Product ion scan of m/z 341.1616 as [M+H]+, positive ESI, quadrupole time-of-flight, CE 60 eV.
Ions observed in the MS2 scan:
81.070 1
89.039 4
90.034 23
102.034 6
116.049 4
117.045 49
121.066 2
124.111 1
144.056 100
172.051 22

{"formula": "C18H20N4O3", "smiles": "O=C(O)C1CC2CCCCC2N1C(=O)c1ccc(-c2ncn[nH]2)cc1", "name": "1-[4-(1H-1,2,4-triazol-5-yl)benzoyl]-octahydro-1H-indole-2-carboxylic acid"}
